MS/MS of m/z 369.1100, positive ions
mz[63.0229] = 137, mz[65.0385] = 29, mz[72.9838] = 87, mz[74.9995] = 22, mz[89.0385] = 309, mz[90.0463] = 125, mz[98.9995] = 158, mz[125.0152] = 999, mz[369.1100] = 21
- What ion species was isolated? [M+H]+
- Anyone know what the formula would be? C19H17ClN4O2
- Which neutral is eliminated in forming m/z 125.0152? C12H12N4O2
- Any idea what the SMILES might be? Cc1ccc(N2C(=O)C3N=NN(Cc4ccc(Cl)cc4)C3C2=O)cc1C
- MS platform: Orbitrap ID-X, MSn scans merged into one pseudo-MS2
- CE: stepped or merged NCE 20/30/40/60
